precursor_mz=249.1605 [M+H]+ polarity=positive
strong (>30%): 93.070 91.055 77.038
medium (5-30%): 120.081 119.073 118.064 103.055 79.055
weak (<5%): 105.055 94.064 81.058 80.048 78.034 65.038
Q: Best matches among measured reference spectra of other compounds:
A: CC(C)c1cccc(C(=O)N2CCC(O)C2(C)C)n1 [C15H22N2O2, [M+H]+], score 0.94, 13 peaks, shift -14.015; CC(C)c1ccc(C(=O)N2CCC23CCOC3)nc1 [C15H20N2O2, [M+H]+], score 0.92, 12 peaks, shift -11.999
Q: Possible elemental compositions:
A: C7H20N8S (+0.2 ppm), C14H20N2O2 (+3.0 ppm), C12H25O3P (-3.7 ppm); 7 CHNOPSFCl formulas within 10 ppm
Q: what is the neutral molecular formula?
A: C14H20N2O2
Q: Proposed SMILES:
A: CC(=O)NCc1ccc(CN2CCOCC2)cc1
Q: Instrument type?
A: Bruker timsTOF Pro 2
Q: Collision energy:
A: 60 eV
Q: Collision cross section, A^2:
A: 174.5
